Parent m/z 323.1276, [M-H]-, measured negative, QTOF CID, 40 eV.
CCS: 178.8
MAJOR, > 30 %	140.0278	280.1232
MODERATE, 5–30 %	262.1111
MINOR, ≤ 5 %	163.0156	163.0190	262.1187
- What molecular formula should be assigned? C15H21ClN4O2
- Assign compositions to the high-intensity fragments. 280.1232 C14H19ClN3O-, 262.1111 C14H17ClN3-, 140.0278 C7H7ClN-
- Elucidated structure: Cc1cc(Cl)ccc1NC(=O)CN1CCCN(C(N)=O)CC1
